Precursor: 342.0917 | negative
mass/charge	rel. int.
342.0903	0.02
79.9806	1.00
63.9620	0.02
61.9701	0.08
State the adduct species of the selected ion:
[M-H]-
Monoisotopic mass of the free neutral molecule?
343.0991
Formula:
C17H17N3O3S
Looking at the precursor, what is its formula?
C17H16N3O3S-
Major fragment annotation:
79.9806 H2NO2S-, 61.9701 NOS-
Identity:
Enpp-1-IN-1
Structure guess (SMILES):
COc1ccc2c(-c3ccc(CNS(N)(=O)=O)cc3)ccnc2c1
Which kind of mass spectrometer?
Orbitrap ID-X
Energy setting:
NCE 20%
